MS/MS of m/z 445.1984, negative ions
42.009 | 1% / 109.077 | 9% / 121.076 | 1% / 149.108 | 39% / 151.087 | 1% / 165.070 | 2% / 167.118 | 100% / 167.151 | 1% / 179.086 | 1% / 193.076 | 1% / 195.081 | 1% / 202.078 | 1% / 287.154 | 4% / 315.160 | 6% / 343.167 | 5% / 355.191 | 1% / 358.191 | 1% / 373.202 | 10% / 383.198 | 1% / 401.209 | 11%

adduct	[M-H]-
neutral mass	446.2066
formula	C24H26N6O3
smiles	CCCc1nc(C(C)(C)O)c(C(=O)O)n1Cc1ccc(-c2ccccc2-c2nn[nH]n2)cc1
name	Olmesartan
instrument	Orbitrap ID-X
collision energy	NCE 30
